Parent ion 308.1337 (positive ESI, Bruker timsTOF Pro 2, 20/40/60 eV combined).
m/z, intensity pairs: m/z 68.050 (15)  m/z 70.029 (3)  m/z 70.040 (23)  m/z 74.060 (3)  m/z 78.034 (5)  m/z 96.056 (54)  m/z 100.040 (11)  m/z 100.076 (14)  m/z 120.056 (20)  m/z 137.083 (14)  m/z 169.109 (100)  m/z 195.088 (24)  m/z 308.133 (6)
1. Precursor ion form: [M+H]+
2. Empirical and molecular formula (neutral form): C11H16F3N5O2
3. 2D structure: COC1CC(c2ncn[nH]2)N(C(=O)NC(C)C(F)(F)F)C1
